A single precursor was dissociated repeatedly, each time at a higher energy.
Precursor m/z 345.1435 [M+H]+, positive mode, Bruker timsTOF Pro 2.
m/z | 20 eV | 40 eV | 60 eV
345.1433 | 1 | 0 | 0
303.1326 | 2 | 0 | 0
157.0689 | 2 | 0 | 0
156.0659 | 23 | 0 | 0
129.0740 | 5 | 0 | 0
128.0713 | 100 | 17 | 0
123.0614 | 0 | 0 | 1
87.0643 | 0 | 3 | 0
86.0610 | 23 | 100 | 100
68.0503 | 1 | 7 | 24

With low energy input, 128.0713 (C6H10NO2+) is the prominent product ion; with high energy input, 86.0610 (C4H8NO+) is.
State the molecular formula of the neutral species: C16H19F3N2O3
Canonical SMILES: CC(=O)N1CC(O)CC1C(=O)NC(c1cccc(C)c1)C(F)(F)F
